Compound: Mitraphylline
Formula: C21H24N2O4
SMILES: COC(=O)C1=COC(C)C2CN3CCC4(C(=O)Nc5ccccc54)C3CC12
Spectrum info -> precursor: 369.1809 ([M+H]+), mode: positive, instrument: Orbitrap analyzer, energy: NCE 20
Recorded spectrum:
- Abundant (>30%): 369.1813
- Less abundant (5-30%): 160.0754 337.1549 309.1599
- Low abundance (<5%): 210.1127 201.1021
